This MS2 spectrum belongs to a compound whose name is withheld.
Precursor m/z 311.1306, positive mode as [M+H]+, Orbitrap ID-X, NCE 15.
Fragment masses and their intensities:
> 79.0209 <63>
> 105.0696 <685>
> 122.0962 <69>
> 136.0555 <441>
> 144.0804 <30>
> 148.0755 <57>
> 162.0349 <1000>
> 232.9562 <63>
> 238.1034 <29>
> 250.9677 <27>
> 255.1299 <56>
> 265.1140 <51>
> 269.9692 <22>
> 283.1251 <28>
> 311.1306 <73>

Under [M+H]+, neutral M equals 311.1306 - 1.0073 = 310.1233 Da.
Mass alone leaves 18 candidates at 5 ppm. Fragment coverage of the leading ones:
C17H15FN4O +1.1 ppm, 93%
C10H23N4O3PS +1.5 ppm, 61%
C14H16F2N4O2 -2.6 ppm, 89%
C9H19FN6O3S +3.2 ppm, 91%
C15H20FN2O2P -4.3 ppm, 58%
The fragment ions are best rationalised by C17H15FN4O (delta +1.1 ppm, RDBE 12).
The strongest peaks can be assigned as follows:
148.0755 C9H10NO+, loss of C8H6FN3
122.0962 C8H12N+, loss of C9H4FN3O
105.0696 C8H9+, loss of C9H7FN4O
The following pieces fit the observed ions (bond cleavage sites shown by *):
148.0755 *C(=O)NCCc1ccccc1
122.0962 *NCCc1ccccc1
105.0696 *CCc1ccccc1
The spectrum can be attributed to 1-(3-fluorophenyl)-N-(2-phenylethyl)-1H-1,2,3-triazole-4-carboxamide, C17H15FN4O, O=C(NCCc1ccccc1)c1cn(-c2cccc(F)c2)nn1.
